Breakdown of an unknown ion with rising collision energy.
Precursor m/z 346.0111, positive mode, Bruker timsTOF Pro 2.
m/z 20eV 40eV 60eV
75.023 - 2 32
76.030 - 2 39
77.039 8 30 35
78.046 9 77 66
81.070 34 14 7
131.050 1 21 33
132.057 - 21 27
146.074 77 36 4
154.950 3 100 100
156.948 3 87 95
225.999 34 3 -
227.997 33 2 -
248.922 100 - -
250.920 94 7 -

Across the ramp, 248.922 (C7H6BrO3S+) is the base peak at the low end and 154.950 (C6H4Br+) at the high end.
Q: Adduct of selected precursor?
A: [M+H]+
Q: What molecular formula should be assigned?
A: C13H16BrNO3S
Q: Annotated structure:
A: C=CCN(CC=C)S(=O)(=O)c1cc(Br)ccc1OC
